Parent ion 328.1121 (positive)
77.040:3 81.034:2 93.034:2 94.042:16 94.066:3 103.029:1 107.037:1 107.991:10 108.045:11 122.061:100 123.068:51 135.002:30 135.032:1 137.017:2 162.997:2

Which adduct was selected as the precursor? [M+H]+. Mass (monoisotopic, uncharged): 327.1041. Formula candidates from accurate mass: C12H20F2NO5P (+0.3 ppm), C17H17N3O2S (+2.1 ppm), C11H17ClF3N5O (-7.8 ppm); 58 CHNOPSFCl formulas within 10 ppm. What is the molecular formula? C17H17N3O2S. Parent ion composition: C17H18N3O2S+. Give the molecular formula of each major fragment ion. 135.002 C6H3N2S+, 123.068 C7H9NO+, 122.061 C7H8NO+. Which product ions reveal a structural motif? 77.040 = phenyl. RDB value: 11. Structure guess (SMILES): CC(C)Oc1ccc(N(C)C(=O)c2nc3cccnc3s2)cc1. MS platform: Bruker timsTOF Pro 2. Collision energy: 60 eV. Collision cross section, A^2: 177.6.
